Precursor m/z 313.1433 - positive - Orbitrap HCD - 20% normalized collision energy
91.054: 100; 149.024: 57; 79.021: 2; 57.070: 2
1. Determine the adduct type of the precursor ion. [M+H]+
2. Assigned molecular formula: C19H20O4
3. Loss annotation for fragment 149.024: C11H16O
4. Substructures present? ester; benzene ring
5. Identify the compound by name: Benzyl butyl phthalate
6. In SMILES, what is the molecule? CCCCOC(=O)c1ccccc1C(=O)OCc1ccccc1
